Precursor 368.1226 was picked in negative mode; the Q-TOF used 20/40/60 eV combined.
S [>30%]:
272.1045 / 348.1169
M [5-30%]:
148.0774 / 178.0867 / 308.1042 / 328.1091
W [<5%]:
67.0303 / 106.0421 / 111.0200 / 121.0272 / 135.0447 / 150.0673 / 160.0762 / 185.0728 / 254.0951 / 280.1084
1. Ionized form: [M-H]-
2. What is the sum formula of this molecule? C17H18F3N3O3
3. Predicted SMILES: O=C(c1cnn(CCC(F)(F)F)c1)N1CCOC(c2cccc(O)c2)C1
